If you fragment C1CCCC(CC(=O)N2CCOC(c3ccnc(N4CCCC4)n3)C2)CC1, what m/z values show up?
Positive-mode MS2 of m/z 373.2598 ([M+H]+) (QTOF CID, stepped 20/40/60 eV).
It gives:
strong (>30%): 182.155 373.261
medium (5-30%): 150.066 164.119 192.114 235.156
weak (<5%): 69.070 86.060
Collision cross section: 192.5
